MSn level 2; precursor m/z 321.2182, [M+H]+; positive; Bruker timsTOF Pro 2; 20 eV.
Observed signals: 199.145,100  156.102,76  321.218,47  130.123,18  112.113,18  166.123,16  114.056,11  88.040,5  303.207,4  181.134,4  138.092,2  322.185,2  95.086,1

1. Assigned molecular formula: C18H28N2O3
2. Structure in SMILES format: Cc1cc(C)cc(OCCNC(=O)N2CCCC(C(C)O)C2)c1
